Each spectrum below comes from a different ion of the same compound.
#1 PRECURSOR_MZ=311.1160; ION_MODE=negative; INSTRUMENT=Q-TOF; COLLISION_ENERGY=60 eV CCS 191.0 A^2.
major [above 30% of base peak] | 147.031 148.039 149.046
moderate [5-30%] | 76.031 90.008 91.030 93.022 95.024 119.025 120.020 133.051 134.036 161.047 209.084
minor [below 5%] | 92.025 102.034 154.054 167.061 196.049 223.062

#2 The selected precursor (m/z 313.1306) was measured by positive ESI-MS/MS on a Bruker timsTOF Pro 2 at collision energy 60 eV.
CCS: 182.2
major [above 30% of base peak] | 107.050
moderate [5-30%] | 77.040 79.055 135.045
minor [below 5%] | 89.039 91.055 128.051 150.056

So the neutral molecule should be 312.1233 from 311.1160 as [M-H]-, 312.1233 from 313.1306 as [M+H]+.
Provide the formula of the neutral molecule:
C16H16N4O3
Product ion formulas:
from the [M+H]+ precursor, 135.045 C8H7O2+; 107.050 C7H7O+; 91.055 C7H7+; 79.055 C6H7+; 77.040 C6H5+
Candidate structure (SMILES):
CCOC(=O)c1ccc(CNc2ncnc3onc(C)c23)cc1
